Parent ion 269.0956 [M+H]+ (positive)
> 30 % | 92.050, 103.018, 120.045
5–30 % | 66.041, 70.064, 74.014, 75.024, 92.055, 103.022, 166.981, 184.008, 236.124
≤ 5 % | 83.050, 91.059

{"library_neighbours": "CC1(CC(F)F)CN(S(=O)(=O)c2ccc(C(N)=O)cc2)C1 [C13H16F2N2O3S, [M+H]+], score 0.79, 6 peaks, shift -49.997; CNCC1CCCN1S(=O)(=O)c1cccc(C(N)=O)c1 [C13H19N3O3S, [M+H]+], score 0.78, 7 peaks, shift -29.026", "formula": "C12H16N2O3S", "fragments": "166.981 C7H3O3S+; 120.045 C7H6NO+; 103.018 C7H3O+; 92.050 C6H6N+; 75.024 C6H3+; 74.014 C6H2+; 70.064 C4H8N+", "rdbe": "6", "smiles": "c1ccc(C(N)=O)cc1S(=O)(=O)NCC1CC1C", "instrument": "Bruker timsTOF Pro 2", "collision_energy": "40 eV", "ccs": "161.2"}
